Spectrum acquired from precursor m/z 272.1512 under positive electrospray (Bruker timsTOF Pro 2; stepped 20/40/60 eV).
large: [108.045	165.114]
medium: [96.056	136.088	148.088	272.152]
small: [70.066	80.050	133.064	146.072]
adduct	[M+H]+
formula	C14H17N5O
smiles	Cc1[nH]ccc1C(=O)N1CCCC1c1ccc(N)nn1
